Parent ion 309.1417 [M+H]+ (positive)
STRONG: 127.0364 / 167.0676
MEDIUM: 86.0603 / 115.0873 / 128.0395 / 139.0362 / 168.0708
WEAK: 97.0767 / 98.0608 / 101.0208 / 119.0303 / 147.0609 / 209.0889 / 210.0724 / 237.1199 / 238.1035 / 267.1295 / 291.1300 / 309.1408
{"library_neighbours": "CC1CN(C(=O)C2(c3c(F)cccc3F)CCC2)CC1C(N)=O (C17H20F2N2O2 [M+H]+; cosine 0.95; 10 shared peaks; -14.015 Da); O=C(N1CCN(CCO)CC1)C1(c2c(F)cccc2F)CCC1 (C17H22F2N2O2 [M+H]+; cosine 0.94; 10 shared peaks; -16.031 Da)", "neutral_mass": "308.1336", "formula": "C16H18F2N2O2", "precursor_ion": "C16H19F2N2O2+", "fragments": "167.0676 C10H9F2+; 139.0362 C8H5F2+; 127.0364 C7H5F2+; 115.0873 C5H11N2O+; 86.0603 C4H8NO+", "smiles": "O=C1CCN(C(=O)C2(c3c(F)cccc3F)CCC2)CCN1", "instrument": "Bruker timsTOF Pro 2", "collision_energy": "stepped 20/40/60 eV", "ccs": "161.1"}
